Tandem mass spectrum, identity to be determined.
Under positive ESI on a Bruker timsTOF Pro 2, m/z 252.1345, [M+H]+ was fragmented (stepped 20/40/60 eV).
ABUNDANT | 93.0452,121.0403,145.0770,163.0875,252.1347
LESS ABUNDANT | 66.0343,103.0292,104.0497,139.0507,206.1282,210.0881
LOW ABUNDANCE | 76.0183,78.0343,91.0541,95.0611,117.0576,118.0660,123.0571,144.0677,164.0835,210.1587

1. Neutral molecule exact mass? 251.1270
2. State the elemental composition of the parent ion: C12H18N3O3+
3. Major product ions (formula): 210.0881 C9H12N3O3+; 163.0875 C9H11N2O+; 145.0770 C9H9N2+; 121.0403 C6H5N2O+; 104.0497 C7H6N+; 103.0292 C6H3N2+; 93.0452 C5H5N2+; 66.0343 C4H4N+
4. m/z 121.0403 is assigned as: C6H5N2O+
5. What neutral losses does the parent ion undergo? C3H6 (propene) to 210.0881
6. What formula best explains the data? C12H17N3O3
7. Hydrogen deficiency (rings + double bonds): 6
8. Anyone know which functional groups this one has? carboxylic acid; amide; aniline nitrogen; pyridine
9. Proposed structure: CC(C)Nc1ncccc1C(=O)NC(C)C(=O)O
